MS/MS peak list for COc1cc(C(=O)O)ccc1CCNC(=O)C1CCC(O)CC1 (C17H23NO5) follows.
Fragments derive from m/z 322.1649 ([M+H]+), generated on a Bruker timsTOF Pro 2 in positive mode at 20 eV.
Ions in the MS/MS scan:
+++ >30%: [81.0703 [C6H9+]; 179.0711 [C10H11O3+]; 196.0974 [C10H14NO3+]; 304.1545 [C17H22NO4+]; 322.1652 [C17H24NO5+]]
++ 5-30%: [149.0606 [C9H9O2+]; 161.0606 [C10H9O2+]; 178.0868 [C10H12NO2+]]
+ <5%: [79.0546 [C6H7+]; 127.0767 [C7H11O2+]; 286.1432 [C17H20NO3+]]
Ion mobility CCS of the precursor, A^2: 179.8
